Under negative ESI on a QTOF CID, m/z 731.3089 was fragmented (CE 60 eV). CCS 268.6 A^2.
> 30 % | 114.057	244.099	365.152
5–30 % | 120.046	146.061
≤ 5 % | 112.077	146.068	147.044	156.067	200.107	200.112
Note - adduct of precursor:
[2M-H]-
What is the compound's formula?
C21H22N2O4
Which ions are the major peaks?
365.152 C21H21N2O4-; 244.099 C14H14NO3-; 146.061 C9H8NO-; 120.046 C7H6NO-; 114.057 C5H8NO2-
Enter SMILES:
O=C(CC(NC(=O)c1ccccc1)c1ccccc1)NCC1(C(=O)O)CC1
